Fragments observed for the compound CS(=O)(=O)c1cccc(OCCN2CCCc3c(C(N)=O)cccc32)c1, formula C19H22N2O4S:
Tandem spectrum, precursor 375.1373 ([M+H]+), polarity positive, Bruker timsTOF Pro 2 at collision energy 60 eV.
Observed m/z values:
M/Z, abundance, ion
132.0814, 100.0, C9H10N+
145.0890, 53.5, C10H11N+
130.0658, 48.6, C9H8N+
144.0815, 35.7, C10H10N+
117.0578, 33.1, C8H7N+
286.0905, 30.9, C16H16NO2S+
172.0763, 30.8, C11H10NO+
